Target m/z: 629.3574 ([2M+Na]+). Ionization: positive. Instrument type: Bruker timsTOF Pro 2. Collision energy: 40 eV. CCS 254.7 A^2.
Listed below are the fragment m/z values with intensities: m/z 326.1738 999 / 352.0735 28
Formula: C18H25NO3
